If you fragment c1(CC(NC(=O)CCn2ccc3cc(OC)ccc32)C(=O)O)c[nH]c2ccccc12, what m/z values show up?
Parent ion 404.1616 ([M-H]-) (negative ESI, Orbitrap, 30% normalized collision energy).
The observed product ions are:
abundant (>30%):
128.0348 [C5H6NO3-]; 146.0606 [C9H8NO-]; 203.0818 [C11H11N2O2-]; 257.0921 [C14H13N2O3-]
less abundant (5-30%):
131.0372 [C8H5NO-]; 213.1025 [C13H13N2O-]
